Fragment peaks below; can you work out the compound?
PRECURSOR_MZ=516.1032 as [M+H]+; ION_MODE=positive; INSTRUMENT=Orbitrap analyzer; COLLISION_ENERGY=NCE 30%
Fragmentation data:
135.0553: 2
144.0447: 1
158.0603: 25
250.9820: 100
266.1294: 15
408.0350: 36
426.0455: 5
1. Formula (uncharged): C26H22BrN5O2
2. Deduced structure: C#CCN(Cc1cc2c(=O)nc(C)[nH]c2cc1Br)c1ccc(C(=O)NCc2cccnc2)cc1
